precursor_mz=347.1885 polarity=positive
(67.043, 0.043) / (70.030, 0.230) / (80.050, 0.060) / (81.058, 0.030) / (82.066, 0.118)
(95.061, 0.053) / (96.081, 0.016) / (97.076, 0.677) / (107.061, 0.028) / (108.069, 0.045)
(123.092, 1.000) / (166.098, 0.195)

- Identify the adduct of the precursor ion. [M+H]+
- Formulas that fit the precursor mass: C19H27N2O2P (+0.6 ppm), C18H23FN4O2 (+2.1 ppm), C10H27FN6O4S (+4.0 ppm), C10H28ClFN8S (-5.2 ppm), C23H23FN2 (-9.5 ppm); 46 CHNOPSFCl formulas within 10 ppm
- State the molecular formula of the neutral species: C18H23FN4O2
- What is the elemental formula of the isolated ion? C18H24FN4O2+
- Identify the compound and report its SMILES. Cc1nn(C)cc1C(C)NC(=O)N1CCOC(c2cccc(F)c2)C1
- Instrument: Bruker timsTOF Pro 2
- CE: 60 eV
- CCS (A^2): 177.5
